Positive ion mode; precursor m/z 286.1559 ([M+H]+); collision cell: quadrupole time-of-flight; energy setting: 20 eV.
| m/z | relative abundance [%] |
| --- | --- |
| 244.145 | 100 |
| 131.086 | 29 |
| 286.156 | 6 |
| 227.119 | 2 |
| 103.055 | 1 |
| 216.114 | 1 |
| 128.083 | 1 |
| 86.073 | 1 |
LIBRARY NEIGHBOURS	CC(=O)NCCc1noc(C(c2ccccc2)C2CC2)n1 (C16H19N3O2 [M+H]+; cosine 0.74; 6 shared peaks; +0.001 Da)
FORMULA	C16H19N3O2
PRECURSOR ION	C16H20N3O2+
FRAGMENTS	244.145 C14H18N3O+, 131.086 C10H11+
NEUTRAL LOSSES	C2H2O (ketene) to 244.145
SMILES	CC(=O)NCCc1noc(C2(c3ccccc3)CCC2)n1
NAME	N-{2-[5-(1-phenylcyclobutyl)-1,2,4-oxadiazol-3-yl]ethyl}acetamide
